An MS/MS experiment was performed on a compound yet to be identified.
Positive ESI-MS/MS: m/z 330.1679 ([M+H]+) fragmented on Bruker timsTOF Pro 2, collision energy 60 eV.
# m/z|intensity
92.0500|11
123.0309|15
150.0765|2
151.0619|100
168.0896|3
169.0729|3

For [M+H]+ the neutral molecule weighs 330.1679 - 1.0073 = 329.1606.
Accurate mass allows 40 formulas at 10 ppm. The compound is C15H19N7O2 (+1.8 ppm, 10 rings plus double bonds).
Explaining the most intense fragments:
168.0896 C6H10N5O+, loss of C9H10N2O
151.0619 C6H7N4O+, loss of C9H13N3O
123.0309 C4H3N4O+, loss of C11H17N3O
92.0500 C6H6N+, loss of C9H14N6O2
Conclusion: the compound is N(CCC(=O)NCc1cccnc1)C(=O)c1nc2n(n1)CCCN2, formula C15H19N7O2.
